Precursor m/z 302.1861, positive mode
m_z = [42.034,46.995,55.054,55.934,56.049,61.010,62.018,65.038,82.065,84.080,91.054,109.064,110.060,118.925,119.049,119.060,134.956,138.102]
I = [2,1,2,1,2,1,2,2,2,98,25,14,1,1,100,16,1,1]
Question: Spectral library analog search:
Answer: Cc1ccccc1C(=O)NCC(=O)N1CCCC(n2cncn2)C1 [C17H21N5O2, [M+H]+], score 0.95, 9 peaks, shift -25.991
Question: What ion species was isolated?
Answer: [M+H]+
Question: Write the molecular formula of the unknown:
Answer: C17H23N3O2
Question: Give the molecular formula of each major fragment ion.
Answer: 119.049 C8H7O+, 91.054 C7H7+, 84.080 C5H10N+
Question: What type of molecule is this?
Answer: Benzenoids > Benzene and substituted derivatives > Toluenes
Question: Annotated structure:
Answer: Cc1ccc(C(=O)N2CCN(C(=O)CN3CCCC3)C2)cc1
Question: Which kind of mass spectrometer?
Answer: Orbitrap ID-X
Question: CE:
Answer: NCE 60%
